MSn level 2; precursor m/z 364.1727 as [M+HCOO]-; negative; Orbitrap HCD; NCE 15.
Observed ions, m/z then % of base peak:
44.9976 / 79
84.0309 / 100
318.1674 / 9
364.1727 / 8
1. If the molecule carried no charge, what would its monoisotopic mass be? 319.1757
2. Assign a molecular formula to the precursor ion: C15H22N7O4-
3. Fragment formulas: 318.1674 C14H20N7O2-; 84.0309 CH2N5-
4. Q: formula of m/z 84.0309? CH2N5-
5. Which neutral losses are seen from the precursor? CH2O2 (formic acid from the adduct) to 318.1674
6. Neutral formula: C14H21N7O2
7. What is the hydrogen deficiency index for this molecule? 8
8. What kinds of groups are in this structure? amide; benzene ring
9. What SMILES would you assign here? CC(C)(C)NC(=O)COc1ccc(CNn2nnnc2N)cc1
